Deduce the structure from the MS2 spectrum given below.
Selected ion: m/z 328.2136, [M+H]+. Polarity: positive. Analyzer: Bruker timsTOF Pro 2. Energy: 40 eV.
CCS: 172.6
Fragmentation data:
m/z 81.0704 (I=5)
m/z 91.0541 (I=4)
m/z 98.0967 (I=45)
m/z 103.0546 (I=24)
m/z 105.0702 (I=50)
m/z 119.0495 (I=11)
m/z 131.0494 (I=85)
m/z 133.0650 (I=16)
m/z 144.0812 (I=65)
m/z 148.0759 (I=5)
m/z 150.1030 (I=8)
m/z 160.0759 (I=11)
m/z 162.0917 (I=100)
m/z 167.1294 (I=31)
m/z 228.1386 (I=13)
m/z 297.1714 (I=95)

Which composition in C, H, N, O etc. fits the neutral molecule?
C18H25N5O
Proposed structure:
CNCCc1ccccc1C(=O)N1CCCC(Cn2cncn2)C1
Identify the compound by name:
methyl[2-(2-{3-[(1H-1,2,4-triazol-1-yl)methyl]piperidine-1-carbonyl}phenyl)ethyl]amine
